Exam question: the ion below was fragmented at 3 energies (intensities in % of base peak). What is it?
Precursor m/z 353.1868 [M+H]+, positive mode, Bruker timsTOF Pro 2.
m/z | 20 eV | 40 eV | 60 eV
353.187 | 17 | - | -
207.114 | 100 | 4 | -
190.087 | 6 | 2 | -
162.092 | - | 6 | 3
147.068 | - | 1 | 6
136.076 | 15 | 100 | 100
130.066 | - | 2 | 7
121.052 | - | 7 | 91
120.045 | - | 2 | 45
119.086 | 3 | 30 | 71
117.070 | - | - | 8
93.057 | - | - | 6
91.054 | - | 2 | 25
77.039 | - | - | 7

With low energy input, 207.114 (C11H15N2O2+) is the prominent product ion; with high energy input, 136.076 (C8H10NO+) is.
Deduce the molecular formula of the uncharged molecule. C21H24N2O3
Best-matching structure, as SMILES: COc1ccccc1N1CCC(NC(=O)Cc2cc(C)ccc2C)C1=O
